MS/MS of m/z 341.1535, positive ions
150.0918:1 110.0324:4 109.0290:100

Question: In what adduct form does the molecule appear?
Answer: [M+H]+
Question: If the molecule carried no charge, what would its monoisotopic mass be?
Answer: 340.1457
Question: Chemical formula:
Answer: C16H24N2O4S
Question: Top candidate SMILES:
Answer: C1CCCN(S(=O)(=O)C2CCN(C(=O)c3ccc(C)o3)CC2)C1
Question: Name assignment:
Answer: 1-(5-methylfuran-2-carbonyl)-4-(piperidine-1-sulfonyl)piperidine
Question: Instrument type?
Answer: Bruker timsTOF Pro 2
Question: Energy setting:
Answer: 60 eV
Question: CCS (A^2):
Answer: 178.8
